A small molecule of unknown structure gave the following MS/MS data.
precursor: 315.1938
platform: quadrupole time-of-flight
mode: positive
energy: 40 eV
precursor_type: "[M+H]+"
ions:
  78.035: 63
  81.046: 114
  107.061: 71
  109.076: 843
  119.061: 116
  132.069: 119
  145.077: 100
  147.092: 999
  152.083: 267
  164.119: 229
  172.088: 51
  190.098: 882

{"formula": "C16H22N6O", "smiles": "O=C(NCCCn1cccn1)NC1CCN(c2ccccn2)C1"}
